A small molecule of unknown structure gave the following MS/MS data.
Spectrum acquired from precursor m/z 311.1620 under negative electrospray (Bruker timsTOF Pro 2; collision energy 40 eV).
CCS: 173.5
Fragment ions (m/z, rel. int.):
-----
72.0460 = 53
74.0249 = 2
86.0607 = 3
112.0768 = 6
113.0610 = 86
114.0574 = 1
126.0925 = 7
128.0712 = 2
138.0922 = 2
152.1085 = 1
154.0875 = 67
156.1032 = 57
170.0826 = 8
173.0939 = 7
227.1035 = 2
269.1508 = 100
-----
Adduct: [M-H]-
Formula: C15H24N2O5
Smiles: CC(=O)N(CC(=O)O)CC1CN(C(=O)C2CC(C)C2)CCO1
